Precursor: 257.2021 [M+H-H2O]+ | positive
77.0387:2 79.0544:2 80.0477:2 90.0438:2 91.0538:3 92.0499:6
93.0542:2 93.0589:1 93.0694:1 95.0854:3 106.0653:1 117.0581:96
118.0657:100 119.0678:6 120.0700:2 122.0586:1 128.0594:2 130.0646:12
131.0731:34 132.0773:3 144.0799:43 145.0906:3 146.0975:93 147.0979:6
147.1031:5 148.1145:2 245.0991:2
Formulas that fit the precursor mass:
C15H31O2P (-2.8 ppm), C17H26N2O (+3.2 ppm), C16H31ClO (-3.5 ppm), C14H30N2OS (-9.1 ppm); 6 CHNOPSFCl formulas within 10 ppm
Molecular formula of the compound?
C17H26N2O
DBE:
6
What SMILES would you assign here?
CC1CCCC1(O)CNC(c1ccccn1)C1CCC1
Instrument:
Bruker timsTOF Pro 2
Energy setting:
40 eV
CCS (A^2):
161.1
